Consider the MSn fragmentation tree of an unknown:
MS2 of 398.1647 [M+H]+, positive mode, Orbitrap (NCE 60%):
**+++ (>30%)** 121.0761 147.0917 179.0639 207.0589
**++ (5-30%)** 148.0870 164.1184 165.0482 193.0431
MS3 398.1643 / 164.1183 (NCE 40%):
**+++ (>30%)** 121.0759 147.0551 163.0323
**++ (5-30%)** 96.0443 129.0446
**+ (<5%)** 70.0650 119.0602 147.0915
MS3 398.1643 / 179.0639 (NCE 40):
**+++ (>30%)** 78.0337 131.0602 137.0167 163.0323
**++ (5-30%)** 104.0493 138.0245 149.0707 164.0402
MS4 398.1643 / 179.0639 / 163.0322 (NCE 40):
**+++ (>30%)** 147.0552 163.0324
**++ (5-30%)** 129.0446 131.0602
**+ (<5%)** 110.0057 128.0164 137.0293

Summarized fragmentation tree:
C20H24N5O2S+, minus C11H10N2O2S gives C9H14N3+
C20H24N5O2S+, minus C11H13N3O2 gives C9H11N2S+, minus CH4 gives C8H7N2S+
formula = C20H23N5O2S
name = 1-{4-OXO-4-[4-(PYRIDIN-2-YL)PIPERAZIN-1-YL]BUTYL}-1H,2H,3H-PYRIDO[2,3-B][1,4]THIAZIN-2-ONE
smiles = O=C(CCCN1C(=O)CSc2ncccc21)N1CCN(c2ccccn2)CC1
